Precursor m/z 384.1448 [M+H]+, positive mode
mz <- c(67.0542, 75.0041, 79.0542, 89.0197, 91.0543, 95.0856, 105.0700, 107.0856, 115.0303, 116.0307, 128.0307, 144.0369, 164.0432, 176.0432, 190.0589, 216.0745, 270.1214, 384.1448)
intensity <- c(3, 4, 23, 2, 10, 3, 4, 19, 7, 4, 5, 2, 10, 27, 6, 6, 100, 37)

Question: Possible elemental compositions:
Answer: C14H26F5NOS2 (-0.2 ppm), C17H17F4N5O (+1.6 ppm), C21H21NO6 (+1.7 ppm), C14H19ClFN9O (-2.6 ppm), C13H25N3O8S (+3.4 ppm); 49 CHNOPSFCl formulas within 5 ppm
Question: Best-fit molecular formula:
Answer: C17H17F4N5O
Question: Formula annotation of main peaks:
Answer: 270.1214 C13H15F3N3+, 176.0432 C6H5F3N3+, 164.0432 C5H5F3N3+, 107.0856 C8H11+, 79.0542 C6H7+
Question: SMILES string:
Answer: Fc1cnc(OCC23CCCC2CN(c2ccc(C(F)(F)F)nn2)C3)nc1
Question: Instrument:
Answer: Orbitrap ID-X, MSn scans merged into one pseudo-MS2
Question: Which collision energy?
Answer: stepped or merged NCE 20/30/40/60
